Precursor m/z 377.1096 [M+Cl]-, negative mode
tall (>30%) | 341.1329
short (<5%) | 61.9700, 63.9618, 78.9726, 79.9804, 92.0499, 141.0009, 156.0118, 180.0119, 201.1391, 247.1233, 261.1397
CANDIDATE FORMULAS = C19H22N2O2S (0.0 ppm), C11H26N4O4S2 (+1.9 ppm), C16H20F2N2O4 (+3.2 ppm), C10H23ClN6O5 (-4.8 ppm); 31 CHNOPSFCl formulas within 5 ppm
FORMULA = C19H22N2O2S
FRAGMENTS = 341.1329 C19H21N2O2S-, 201.1391 C13H17N2-, 141.0009 C6H5O2S-, 63.9618 O2S-
SMILES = CC(C)c1cccc(C(C)C)c1NC1=NS(=O)(=O)c2ccccc21
INSTRUMENT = Orbitrap ID-X
COLLISION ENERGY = merged NCE 15/20/60
